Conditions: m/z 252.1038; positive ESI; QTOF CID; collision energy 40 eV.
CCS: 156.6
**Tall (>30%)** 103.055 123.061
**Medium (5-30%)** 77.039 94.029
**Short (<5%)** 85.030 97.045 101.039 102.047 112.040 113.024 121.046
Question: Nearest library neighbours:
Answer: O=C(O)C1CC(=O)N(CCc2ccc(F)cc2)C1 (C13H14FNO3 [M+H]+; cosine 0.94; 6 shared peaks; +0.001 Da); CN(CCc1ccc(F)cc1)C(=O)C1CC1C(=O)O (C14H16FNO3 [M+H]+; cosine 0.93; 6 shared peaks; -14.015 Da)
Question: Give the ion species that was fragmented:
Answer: [M+H]+
Question: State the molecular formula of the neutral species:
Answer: C13H14FNO3
Question: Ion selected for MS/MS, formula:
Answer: C13H15FNO3+
Question: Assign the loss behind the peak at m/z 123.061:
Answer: C5H7NO3
Question: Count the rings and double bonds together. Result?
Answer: 7
Question: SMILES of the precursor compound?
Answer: O=C(NCCc1cccc(F)c1)C1CC1C(=O)O
